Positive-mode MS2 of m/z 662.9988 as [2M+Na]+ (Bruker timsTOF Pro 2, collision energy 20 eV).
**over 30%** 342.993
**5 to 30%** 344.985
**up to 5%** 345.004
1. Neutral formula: C12H8N4O3S2
